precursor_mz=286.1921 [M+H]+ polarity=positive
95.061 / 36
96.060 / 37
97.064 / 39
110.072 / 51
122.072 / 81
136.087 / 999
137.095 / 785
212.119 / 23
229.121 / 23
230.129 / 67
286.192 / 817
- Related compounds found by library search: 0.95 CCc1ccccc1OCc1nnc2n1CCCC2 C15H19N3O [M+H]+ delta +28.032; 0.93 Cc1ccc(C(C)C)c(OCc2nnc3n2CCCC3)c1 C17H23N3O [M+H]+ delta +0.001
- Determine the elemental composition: C17H23N3O
- Note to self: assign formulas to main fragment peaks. 137.095 C9H13O+, 136.087 C7H10N3+, 122.072 C6H8N3+
- SMILES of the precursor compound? CC(C)(C)c1ccc(OCc2nnc3n2CCCC3)cc1
- Instrument: Bruker timsTOF Pro 2
- Which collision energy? stepped 20/40/60 eV
- Collision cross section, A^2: 178.3
